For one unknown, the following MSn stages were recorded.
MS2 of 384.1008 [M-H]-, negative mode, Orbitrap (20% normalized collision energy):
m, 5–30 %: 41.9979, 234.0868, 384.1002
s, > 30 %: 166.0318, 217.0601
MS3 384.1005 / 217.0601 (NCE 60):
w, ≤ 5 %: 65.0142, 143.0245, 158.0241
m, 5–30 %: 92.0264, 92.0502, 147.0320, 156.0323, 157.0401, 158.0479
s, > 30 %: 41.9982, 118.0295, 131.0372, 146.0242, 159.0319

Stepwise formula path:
C19H18N3O4S-, minus C8H9NOS gives C11H9N2O3-
Q: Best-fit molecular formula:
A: C19H19N3O4S
Q: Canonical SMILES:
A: COc1cccc(N2CC(=O)N(NC(=O)CSc3ccccc3)CC2=O)c1
